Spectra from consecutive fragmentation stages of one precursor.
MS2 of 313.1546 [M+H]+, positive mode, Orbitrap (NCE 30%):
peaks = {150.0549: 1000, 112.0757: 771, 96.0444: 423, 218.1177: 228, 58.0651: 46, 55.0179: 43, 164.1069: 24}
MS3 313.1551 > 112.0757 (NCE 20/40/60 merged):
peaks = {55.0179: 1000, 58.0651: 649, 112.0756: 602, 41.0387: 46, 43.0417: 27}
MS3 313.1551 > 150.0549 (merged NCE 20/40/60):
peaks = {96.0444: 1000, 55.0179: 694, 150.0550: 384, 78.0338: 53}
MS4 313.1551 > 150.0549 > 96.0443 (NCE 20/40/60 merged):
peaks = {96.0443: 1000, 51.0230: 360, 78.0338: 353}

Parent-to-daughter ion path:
C18H21N2O3+ -(C12H11NO2)-> C6H10NO+
C18H21N2O3+ -(C10H13NO)-> C8H8NO2+ -(C3H2O)-> C5H6NO+
Q: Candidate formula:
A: C18H20N2O3
Q: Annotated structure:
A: CC1CN(C(=O)CCn2ccccc2=O)Cc2ccccc2O1
